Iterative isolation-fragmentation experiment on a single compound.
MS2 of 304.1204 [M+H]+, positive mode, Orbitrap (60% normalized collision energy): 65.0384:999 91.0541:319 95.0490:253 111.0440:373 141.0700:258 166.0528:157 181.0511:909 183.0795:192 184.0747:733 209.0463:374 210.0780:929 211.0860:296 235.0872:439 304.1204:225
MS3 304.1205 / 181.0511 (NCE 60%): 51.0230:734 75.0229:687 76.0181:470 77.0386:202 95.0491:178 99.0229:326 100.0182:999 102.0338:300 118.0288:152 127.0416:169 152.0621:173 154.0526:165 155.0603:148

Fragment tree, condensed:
C17H14N5O+, minus C7H9NO gives C10H5N4+
{"formula": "C17H13N5O", "smiles": "O(c1ccccc1)c1ccc(-c2[nH]nc3ncnc(N)c23)cc1"}
